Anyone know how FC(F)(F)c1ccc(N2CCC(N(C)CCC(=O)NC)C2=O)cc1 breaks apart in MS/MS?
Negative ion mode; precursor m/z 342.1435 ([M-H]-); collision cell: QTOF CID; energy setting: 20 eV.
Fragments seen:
285.1223 -> 100,
342.1435 -> 47,
229.0942 -> 16,
112.0777 -> 10,
257.0891 -> 7,
160.0373 -> 6,
269.0888 -> 5,
84.0454 -> 3,
269.0939 -> 3,
283.1039 -> 2
Collision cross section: 180.1
